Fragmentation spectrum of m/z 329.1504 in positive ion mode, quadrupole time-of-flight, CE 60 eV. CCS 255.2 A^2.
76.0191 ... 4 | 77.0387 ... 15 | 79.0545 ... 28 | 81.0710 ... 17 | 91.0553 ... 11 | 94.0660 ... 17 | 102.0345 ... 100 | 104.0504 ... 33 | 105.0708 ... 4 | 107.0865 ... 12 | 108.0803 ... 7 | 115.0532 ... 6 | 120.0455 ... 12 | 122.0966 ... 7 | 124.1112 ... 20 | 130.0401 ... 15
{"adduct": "[M+H]+", "candidate_formulas": "C18H20N2O4 (+2.5 ppm), C16H25FN2S2 (-3.6 ppm), C16H17FN6O (-5.1 ppm); 51 CHNOPSFCl formulas within 10 ppm", "formula": "C18H20N2O4", "precursor_ion": "C18H21N2O4+", "fragments": "124.1112 C8H14N+; 120.0455 C7H6NO+; 104.0504 C7H6N+; 102.0345 C7H4N+; 94.0660 C6H8N+; 81.0710 C6H9+; 79.0545 C6H7+; 77.0387 C6H5+", "rdbe": "10", "groups": "carboxylic acid; amide; nitrile; benzene ring; pyrrolidine", "smiles": "C(=O)(COc1ccc(C#N)cc1)N1C(C(=O)O)CC2CCCCC21"}
